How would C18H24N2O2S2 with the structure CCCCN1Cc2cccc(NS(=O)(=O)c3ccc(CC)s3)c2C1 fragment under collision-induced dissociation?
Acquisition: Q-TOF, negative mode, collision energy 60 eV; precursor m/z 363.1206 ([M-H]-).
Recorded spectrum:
above 30% of base peak: 111.028. 5-30%: 174.989 225.049 305.042 319.060. below 5%: 96.004 110.007 131.061 143.061 191.061 203.118 210.025 240.072 292.047 317.042.
CCS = 193.0
